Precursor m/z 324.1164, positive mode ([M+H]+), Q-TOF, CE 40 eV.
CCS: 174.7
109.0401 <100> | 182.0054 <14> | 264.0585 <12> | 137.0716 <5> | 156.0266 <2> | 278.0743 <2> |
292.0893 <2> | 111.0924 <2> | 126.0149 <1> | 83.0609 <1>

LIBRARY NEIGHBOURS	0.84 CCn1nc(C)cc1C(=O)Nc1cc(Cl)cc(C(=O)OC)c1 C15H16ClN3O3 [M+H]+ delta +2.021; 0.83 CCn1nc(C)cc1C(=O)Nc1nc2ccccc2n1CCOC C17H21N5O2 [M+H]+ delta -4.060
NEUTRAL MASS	323.1081
CANDIDATE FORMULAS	C15H15F2N3O3 (+3.0 ppm), C12H20Cl2FN5 (+3.5 ppm), C7H20ClF2N7OS (-4.8 ppm), C15H15F6N (-5.4 ppm); 54 CHNOPSFCl formulas within 10 ppm
FORMULA	C15H15F2N3O3
RDBE	9
SMILES	Fc1cc(NC(=O)c2cc(C)nn2CC)c(C(=O)OC)cc1F
